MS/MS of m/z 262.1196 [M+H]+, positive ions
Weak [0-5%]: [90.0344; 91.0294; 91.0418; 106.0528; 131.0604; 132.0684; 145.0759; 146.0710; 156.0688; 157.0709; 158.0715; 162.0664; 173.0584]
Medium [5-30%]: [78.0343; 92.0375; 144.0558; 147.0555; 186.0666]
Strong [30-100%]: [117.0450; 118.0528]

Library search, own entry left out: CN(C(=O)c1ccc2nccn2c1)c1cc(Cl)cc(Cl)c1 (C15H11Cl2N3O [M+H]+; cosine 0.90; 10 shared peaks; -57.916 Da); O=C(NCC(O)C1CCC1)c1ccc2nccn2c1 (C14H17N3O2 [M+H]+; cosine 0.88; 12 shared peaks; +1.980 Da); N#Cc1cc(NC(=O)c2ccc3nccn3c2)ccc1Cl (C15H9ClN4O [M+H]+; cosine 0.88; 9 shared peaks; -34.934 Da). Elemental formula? C13H15N3O3. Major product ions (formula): 186.0666 C10H8N3O+, 144.0558 C8H6N3+, 118.0528 C7H6N2+, 117.0450 C7H5N2+, 78.0343 C5H4N+. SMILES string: c1c(C(=O)NC(C(=O)O)C(C)C)ccc2nccn12. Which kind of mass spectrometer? Bruker timsTOF Pro 2. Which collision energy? 60 eV.
